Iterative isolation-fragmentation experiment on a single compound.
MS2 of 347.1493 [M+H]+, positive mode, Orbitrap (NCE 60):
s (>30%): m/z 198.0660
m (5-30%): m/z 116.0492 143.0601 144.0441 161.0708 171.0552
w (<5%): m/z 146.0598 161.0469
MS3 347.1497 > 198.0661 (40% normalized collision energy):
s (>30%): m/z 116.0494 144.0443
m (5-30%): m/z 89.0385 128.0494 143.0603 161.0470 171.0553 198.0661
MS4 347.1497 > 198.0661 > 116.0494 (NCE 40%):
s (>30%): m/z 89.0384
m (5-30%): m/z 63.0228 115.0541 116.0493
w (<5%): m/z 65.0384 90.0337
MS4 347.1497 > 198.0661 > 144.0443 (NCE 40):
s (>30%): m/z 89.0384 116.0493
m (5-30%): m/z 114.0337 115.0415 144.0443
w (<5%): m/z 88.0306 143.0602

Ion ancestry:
C20H19N4O2+ -(C9H11NO)-> C11H8N3O+ -(C3H2N2O)-> C8H6N+
C20H19N4O2+ -(C9H11NO)-> C11H8N3O+ -(C2H2N2)-> C9H6NO+
Q: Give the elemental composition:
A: C20H18N4O2
Q: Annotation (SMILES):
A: o1cnnc1-c1cc2ccccc2n1CC(=O)NCCc1ccccc1
